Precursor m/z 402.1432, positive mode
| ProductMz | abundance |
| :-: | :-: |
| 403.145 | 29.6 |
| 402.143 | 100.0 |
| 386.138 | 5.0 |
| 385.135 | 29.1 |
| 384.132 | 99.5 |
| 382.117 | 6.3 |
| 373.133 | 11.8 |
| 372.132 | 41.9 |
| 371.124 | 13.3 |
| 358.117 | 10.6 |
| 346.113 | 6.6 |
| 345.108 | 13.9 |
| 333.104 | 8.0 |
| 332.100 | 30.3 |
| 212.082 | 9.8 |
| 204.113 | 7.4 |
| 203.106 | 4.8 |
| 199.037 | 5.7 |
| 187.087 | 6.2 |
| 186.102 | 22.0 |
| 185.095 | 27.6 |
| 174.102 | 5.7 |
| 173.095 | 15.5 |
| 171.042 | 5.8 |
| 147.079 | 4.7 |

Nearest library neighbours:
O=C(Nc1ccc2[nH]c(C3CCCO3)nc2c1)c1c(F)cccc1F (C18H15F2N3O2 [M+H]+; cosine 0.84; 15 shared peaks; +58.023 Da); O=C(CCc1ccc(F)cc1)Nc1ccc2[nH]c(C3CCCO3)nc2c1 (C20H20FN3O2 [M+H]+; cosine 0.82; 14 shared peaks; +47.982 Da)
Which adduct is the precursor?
[M+H]+
Neutral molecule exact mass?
401.1351
Candidate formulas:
C16H24FN5O2S2 (+0.9 ppm), C21H18F3N3O2 (+2.0 ppm), C19H15N9O2 (+2.6 ppm), C24H15N7 (-7.4 ppm), C12H20N9O5P (+8.5 ppm); 141 CHNOPSFCl formulas within 10 ppm
Proposed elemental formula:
C21H18F3N3O2
Assign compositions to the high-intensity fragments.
384.132 C21H17F3N3O+, 372.132 C20H17F3N3O+, 371.124 C20H16F3N3O+, 332.100 C17H13F3N3O+, 186.102 C11H12N3+
Predicted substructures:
amide, benzene ring, imidazole, aryl fluoride
Molecular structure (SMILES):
O=C(Nc1ccc2[nH]c(C3CCCO3)nc2c1)C1CC1c1cc(F)c(F)c(F)c1
Which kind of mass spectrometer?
Bruker timsTOF Pro 2
Collision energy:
40 eV
Collision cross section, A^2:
208.2
